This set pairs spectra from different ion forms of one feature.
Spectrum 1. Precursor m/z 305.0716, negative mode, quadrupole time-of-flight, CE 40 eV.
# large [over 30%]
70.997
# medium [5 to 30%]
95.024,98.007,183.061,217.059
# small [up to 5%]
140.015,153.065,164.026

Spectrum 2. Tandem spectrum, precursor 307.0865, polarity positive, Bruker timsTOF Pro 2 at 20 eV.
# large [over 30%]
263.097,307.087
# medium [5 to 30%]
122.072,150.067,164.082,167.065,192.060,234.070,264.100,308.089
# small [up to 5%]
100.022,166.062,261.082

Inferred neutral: 306.0789 from 305.0716 as [M-H]-; 306.0792 from 307.0865 as [M+H]+
Formula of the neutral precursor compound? C13H14N4O3S
Assigned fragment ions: from the [M+H]+ precursor, 263.097 C12H15N4OS+, 167.065 C8H11N2S+, 164.082 C8H10N3O+, 150.067 C7H8N3O+, 122.072 C6H8N3+
Give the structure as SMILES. n1c(C)csc1C1CN(c2cc(C(=O)O)ncn2)CCO1
